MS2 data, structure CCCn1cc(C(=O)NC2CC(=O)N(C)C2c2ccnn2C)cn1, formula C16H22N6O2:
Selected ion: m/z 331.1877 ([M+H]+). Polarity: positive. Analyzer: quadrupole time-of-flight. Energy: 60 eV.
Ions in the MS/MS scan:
strong (>30%): 95.024 [C4H3N2O+]
medium (5-30%): 121.076 [C7H9N2+] 137.071 [C7H9N2O+]
weak (<5%): 94.065 [C6H8N+] 96.045 [C5H6NO+] 105.045 [C6H5N2+] 109.077 [C6H9N2+] 119.061 [C7H7N2+] 120.069 [C7H8N2+] 150.103 [C8H12N3+] 178.098 [C9H12N3O+]
